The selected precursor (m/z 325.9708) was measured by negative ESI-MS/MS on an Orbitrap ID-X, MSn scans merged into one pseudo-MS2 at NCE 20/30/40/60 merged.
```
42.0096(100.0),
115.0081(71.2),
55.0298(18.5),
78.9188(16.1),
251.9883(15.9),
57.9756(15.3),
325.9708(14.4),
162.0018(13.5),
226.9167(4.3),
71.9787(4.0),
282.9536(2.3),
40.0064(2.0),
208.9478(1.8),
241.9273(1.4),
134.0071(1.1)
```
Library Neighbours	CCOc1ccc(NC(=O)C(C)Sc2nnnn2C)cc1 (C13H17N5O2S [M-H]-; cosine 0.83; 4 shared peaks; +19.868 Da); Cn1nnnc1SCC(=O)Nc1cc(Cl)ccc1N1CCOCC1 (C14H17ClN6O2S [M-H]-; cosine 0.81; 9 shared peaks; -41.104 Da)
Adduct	[M-H]-
Formula	C10H10BrN5OS
Fragments	115.0081 C2H3N4S-, 78.9188 Br-, 57.9756 CNS-
Diagnostic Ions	78.9188 = bromide
Smiles	Cn1nnnc1SCC(=O)Nc1cccc(Br)c1
